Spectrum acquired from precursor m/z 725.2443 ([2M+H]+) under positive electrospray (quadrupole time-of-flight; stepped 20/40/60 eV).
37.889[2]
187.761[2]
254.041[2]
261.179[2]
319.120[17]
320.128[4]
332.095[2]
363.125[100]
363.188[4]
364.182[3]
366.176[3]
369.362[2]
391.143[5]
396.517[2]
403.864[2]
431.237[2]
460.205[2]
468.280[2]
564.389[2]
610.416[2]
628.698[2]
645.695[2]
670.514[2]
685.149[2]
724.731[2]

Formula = C20H15FN4O2
Fragments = 363.125 C20H16FN4O2+
Smiles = CC12CCC(=O)N1c1ccccc1-c1nc(=O)c(-c3ccc(F)cc3)nn12
